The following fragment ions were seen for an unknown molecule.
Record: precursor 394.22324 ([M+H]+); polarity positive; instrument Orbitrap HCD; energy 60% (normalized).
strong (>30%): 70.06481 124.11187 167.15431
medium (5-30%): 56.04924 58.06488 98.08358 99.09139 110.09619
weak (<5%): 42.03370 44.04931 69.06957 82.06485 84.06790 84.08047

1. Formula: C22H27N5O2
2. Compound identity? 1-cyclopentyl-4-{[5-(5-methyl-3-phenyl-1,2-oxazol-4-yl)-1,3,4-oxadiazol-2-yl]methyl}piperazine
3. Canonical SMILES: Cc1onc(-c2ccccc2)c1-c1nnc(CN2CCN(C3CCCC3)CC2)o1
